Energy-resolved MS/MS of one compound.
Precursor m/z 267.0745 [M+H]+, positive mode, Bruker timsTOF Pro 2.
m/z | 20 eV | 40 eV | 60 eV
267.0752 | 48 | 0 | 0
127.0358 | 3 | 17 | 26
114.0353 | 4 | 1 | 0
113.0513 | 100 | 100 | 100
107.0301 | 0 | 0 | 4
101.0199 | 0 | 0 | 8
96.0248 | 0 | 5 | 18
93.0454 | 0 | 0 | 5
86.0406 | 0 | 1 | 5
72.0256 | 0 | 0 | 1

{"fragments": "127.0358 C7H5F2+; 113.0513 C5H6FN2+; 96.0248 C5H3FN+", "formula": "C13H9F3N2O", "smiles": "c1(F)ccc(CC(=O)Nc2ccncc2F)cc1F"}
